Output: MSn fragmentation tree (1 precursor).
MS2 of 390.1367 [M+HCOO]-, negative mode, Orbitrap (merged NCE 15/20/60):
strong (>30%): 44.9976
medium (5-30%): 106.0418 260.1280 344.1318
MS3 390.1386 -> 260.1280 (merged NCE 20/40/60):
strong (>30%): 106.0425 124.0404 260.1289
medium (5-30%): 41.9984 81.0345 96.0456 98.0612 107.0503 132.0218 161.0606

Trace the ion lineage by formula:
C20H24NO5S- -(C5H6O2S)-> C15H18NO3-
Identify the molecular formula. C19H23NO3S. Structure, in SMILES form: CCOc1ccc(CC(=O)NCC(O)(c2cccs2)C2CC2)cc1.
